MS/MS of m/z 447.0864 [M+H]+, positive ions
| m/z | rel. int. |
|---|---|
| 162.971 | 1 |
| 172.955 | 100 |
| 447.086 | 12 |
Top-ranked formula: C22H20Cl2N2O4. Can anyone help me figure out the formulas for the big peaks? 172.955 C7H3Cl2O+. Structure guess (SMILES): COc1ccc(N2C(=O)C3CCCCC3C2=O)cc1NC(=O)c1ccc(Cl)cc1Cl. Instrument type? Orbitrap ID-X. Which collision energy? merged NCE 20/30/60.
